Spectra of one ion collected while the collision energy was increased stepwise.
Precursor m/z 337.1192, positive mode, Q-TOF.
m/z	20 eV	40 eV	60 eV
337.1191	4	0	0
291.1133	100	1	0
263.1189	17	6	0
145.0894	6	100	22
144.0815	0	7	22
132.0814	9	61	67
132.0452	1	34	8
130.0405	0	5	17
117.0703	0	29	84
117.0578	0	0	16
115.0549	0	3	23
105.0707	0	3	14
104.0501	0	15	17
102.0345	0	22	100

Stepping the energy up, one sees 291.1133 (C18H15N2O2+) lose its lead to 102.0345 (C7H4N+).
Question: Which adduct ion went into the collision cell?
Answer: [M+H]+
Question: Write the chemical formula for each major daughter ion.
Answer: 291.1133 C18H15N2O2+, 263.1189 C17H15N2O+, 145.0894 C10H11N+, 144.0815 C10H10N+, 132.0814 C9H10N+, 132.0452 C8H6NO+, 130.0405 C9H6O+, 117.0703 C9H9+
Question: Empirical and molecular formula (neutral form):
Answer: C19H16N2O4
Question: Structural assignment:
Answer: N#Cc1ccc(OCC(=O)N2CCc3ccccc3C2C(=O)O)cc1
